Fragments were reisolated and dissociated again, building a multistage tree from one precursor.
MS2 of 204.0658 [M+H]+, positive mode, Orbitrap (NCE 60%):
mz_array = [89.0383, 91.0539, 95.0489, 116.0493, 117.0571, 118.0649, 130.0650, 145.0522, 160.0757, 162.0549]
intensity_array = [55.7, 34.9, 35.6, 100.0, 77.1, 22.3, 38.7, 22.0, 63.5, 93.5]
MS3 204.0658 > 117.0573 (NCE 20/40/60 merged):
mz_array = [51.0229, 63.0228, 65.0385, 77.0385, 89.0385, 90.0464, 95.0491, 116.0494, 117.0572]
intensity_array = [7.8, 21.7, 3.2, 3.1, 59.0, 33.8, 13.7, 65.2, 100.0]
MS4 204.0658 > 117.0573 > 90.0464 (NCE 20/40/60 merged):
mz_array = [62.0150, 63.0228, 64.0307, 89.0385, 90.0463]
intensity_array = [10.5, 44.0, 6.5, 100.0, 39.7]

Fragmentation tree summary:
C11H10NO3+ -(C3H3O3)-> C8H7N+ -(CHN)-> C7H6+
1. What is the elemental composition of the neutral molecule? C11H9NO3
2. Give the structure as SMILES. c1ccc2c(=O)cc(C(=O)O)n(C)c2c1
